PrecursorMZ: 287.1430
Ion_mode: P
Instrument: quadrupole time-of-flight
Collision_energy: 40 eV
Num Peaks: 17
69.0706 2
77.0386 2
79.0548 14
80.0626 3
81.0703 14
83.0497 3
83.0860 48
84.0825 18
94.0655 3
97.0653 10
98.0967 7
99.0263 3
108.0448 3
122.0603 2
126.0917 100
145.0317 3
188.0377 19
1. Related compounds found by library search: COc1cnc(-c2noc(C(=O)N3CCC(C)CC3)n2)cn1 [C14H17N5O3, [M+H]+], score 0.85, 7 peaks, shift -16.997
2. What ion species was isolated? [M+H]+
3. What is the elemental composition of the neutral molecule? C13H22N2O3S
4. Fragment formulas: 188.0377 C7H10NO3S+; 126.0917 C7H12NO+; 98.0967 C6H12N+; 97.0653 C6H9O+; 84.0825 C5H10N+; 83.0860 C6H11+; 81.0703 C6H9+; 79.0548 C6H7+
5. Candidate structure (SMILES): CC1CCN(C(=O)N2CC3CCS(=O)(=O)C3C2)CC1
